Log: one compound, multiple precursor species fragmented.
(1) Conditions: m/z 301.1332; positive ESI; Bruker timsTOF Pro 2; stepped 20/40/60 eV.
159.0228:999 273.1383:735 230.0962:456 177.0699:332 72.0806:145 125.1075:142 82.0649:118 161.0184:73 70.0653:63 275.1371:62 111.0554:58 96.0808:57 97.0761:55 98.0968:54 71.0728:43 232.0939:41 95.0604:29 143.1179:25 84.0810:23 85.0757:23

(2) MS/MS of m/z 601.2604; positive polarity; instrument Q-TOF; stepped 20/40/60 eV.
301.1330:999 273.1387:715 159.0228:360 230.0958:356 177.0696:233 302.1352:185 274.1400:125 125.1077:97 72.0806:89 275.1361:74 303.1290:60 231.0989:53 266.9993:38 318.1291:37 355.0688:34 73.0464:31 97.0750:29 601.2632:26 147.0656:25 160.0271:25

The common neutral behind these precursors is 300.1259 from 301.1332 as [M+H]+; 300.1266 from 601.2604 as [2M+H]+.
FORMULA: C12H20N4O3S
FRAGMENTS: from the [2M+H]+ precursor, 301.1330 C12H21N4O3S+, 230.0958 C9H16N3O2S+, 125.1077 C7H13N2+, 72.0806 C4H10N+
SMILES: C1CCNC(=O)C(CC)N1S(=O)(=O)c1c(C)n[nH]c1C
